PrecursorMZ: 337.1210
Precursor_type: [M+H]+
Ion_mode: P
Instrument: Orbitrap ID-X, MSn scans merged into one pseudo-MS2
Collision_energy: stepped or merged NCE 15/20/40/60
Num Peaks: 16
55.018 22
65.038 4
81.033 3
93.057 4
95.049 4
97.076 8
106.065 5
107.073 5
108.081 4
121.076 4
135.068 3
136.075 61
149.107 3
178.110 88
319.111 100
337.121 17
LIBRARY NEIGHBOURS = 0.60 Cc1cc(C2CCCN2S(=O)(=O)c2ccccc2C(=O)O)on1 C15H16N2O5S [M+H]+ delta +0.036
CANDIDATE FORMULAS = C17H13FN6O (+0.7 ppm), C19H17ClN4 (-1.3 ppm), C16H20N2O4S (-1.9 ppm), C9H23ClFN4O4P (+2.3 ppm); 42 CHNOPSFCl formulas within 5 ppm
FORMULA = C16H20N2O4S
FRAGMENTS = 319.111 C16H19N2O3S+, 178.110 C10H14N2O+, 136.075 C8H10NO+, 107.073 C7H9N+, 106.065 C7H8N+, 97.076 C5H9N2+, 95.049 C6H7O+, 55.018 C3H3O+
NEUTRAL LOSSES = H2O (water) to 319.111
SMILES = O=S(=O)(c1ccccc1)N1CCN(CC(O)c2ccco2)CC1
